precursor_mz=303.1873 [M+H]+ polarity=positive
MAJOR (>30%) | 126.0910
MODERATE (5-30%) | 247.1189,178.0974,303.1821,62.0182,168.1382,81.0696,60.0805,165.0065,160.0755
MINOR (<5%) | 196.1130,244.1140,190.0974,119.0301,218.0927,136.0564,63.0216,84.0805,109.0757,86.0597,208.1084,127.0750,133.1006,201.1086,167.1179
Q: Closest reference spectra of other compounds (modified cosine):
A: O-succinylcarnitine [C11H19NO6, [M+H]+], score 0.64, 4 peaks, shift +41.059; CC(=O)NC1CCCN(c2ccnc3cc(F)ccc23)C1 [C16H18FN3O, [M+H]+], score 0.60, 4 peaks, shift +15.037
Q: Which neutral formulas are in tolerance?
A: C15H24F2N2O2 (-1.9 ppm), C18H23FN2O (+1.9 ppm), C10H22N8O3 (-4.8 ppm); 9 CHNOPSFCl formulas within 5 ppm
Q: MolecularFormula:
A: C15H24F2N2O2
Q: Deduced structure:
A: C1(F)(F)C(C)C1C(=O)NC1CCCC(C(=O)NC(C)C)C1
Q: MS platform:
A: Orbitrap ID-X
Q: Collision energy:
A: NCE 30
